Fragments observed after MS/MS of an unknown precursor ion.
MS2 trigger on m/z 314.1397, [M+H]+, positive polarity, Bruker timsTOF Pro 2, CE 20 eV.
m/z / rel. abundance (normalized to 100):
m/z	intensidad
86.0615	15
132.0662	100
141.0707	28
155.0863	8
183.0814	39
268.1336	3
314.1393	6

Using [M+H]+, the arithmetic 314.1397 - 1.0073 gives 313.1324 Da for M.
36 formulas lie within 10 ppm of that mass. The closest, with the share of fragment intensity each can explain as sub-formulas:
C18H19NO4 +3.2 ppm, 92%
C8H17F2N7O4 +4.5 ppm, 92%
C12H20N5O3P +6.5 ppm, 92%
C11H16FN7O3 +8.2 ppm, 92%
Fragment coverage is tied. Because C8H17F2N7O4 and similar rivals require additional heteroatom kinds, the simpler C18H19NO4 is chosen (+3.2 ppm; RDBE 10).
Interpretation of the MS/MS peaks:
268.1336 C17H18NO2+, loss of formic acid (or H2O + CO) (CH2O2)
183.0814 C13H11O+, loss of C5H9NO3
155.0863 C12H11+, loss of C6H9NO4
141.0707 C11H9+, loss of C7H11NO4
132.0662 C5H10NO3+, loss of C13H10O
86.0615 C4H8NO+, loss of C14H12O3
Pieces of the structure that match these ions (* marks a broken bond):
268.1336 *C1COCCN1C(=O)CCc1ccc2ccccc2c1
183.0814 *C(=O)CCc1ccc2ccccc2c1
155.0863 *CCc1ccc2ccccc2c1
141.0707 *Cc1ccc2ccccc2c1
Which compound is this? 4-[3-(naphthalen-2-yl)propanoyl]morpholine-3-carboxylic acid, C18H19NO4, SMILES O=C(O)C1COCCN1C(=O)CCc1ccc2ccccc2c1.
